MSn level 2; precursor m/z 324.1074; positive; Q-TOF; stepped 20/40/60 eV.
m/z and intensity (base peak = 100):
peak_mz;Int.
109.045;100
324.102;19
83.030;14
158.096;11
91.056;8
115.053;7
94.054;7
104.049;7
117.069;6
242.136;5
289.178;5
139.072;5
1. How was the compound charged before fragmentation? [M+H]+
2. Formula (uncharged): C16H18FNO3S
3. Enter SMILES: O=S(=O)(Cc1cccc(F)c1)NCC(O)Cc1ccccc1
